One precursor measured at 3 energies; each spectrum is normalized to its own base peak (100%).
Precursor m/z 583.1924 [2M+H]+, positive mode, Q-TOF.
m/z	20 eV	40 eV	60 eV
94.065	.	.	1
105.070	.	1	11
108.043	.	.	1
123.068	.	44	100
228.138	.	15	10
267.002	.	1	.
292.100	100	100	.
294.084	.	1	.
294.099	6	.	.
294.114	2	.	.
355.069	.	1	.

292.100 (C15H18NO3S+) is most intense at low collision energy but is overtaken by 123.068 (C7H9NO+) at high collision energy.
Annotated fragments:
292.100 C15H18NO3S+; 123.068 C7H9NO+; 105.070 C8H9+
Predicted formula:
C15H17NO3S
Record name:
1-methyl-4-{[(3-methylphenyl)methanesulfonyl]methyl}-1,2-dihydropyridin-2-one
Predicted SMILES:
Cc1cccc(CS(=O)(=O)Cc2ccn(C)c(=O)c2)c1
